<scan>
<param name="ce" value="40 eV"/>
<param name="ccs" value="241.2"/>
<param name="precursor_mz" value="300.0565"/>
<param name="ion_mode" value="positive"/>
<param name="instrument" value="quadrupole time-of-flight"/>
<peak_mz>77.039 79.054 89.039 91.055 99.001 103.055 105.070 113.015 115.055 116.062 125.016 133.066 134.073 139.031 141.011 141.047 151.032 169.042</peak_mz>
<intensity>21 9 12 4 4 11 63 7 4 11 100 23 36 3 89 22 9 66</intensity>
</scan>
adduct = [M+H]+
formula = C12H14ClN3O2S
smiles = CCOc1cccc(Cl)c1Cn1cnnc1S(C)=O
